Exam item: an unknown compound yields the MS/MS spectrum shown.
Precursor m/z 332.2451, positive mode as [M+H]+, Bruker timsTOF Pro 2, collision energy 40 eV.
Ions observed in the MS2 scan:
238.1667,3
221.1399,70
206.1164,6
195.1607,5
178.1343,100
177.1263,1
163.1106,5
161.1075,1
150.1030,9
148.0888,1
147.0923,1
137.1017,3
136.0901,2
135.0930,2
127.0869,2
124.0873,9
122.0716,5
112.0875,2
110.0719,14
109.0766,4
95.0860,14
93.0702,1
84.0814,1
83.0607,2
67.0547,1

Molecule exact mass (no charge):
331.2372
Assigned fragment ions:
221.1399 C11H17N4O+, 178.1343 C10H16N3+, 150.1030 C8H12N3+, 110.0719 C5H8N3+, 95.0860 C7H11+
The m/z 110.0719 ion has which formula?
C5H8N3+
Identify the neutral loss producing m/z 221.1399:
C7H13N
Assigned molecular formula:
C18H29N5O
Does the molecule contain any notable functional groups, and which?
urea; piperidine; pyrazole
Proposed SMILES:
Cc1cc(N2CCCC(NC(=O)NCC3=CCCCC3)C2)n(C)n1
